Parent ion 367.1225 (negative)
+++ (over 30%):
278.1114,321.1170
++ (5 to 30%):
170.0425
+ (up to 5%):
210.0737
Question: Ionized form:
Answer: [M+HCOO]-
Question: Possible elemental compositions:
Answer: C15H16F2N4O2 (+0.5 ppm), C14H21ClF2N2O2 (-5.2 ppm), C13H24ClN2O3P (+9.3 ppm); 53 CHNOPSFCl formulas within 10 ppm
Question: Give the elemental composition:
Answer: C15H16F2N4O2
Question: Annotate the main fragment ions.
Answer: 321.1170 C15H15F2N4O2-; 278.1114 C14H14F2N3O-; 170.0425 C8H6F2NO-
Question: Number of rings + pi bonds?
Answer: 9
Question: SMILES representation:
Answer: O=C(NCCCn1ccnc1)NC1COc2cc(F)cc(F)c21
Question: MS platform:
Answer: Bruker timsTOF Pro 2
Question: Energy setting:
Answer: 20 eV
Question: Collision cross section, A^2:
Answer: 184.4
